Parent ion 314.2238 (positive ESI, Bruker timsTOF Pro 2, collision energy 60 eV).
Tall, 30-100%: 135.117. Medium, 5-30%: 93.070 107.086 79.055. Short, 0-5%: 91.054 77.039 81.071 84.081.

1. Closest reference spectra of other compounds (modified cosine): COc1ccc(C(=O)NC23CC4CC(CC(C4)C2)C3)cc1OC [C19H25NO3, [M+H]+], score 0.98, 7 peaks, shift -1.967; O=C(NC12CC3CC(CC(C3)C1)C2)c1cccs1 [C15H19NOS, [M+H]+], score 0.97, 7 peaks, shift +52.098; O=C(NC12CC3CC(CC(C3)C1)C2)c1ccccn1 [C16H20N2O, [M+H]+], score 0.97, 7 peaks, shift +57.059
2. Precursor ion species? [M+H]+
3. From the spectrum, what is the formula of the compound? C19H27N3O
4. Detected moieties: amide; piperidine; imidazole
5. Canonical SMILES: O=C(C1C2CC3CC(C2)CC1C3)N1CCC(n2ccnc2)CC1
